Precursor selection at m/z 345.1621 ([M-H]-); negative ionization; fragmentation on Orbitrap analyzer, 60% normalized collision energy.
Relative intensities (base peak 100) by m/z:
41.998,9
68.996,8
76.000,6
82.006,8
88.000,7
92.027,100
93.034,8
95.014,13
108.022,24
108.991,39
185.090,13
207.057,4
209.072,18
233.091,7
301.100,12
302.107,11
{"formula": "C22H22N2O2", "fragments": "302.107 C19H14N2O2-, 301.100 C19H13N2O2-, 209.072 C13H9N2O-, 92.027 C6H4O-, 41.998 CNO-", "smiles": "CCCOc1cccc(C(=O)Nc2ccc(Cc3ccncc3)cc2)c1"}
